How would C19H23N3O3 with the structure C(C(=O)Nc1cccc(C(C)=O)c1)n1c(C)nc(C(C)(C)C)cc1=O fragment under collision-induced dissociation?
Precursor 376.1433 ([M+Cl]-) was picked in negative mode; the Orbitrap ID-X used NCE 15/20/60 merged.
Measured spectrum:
134.0604 (108), 165.1024 (75), 179.1181 (95), 205.0973 (755), 340.1660 (999), 376.1433 (75)
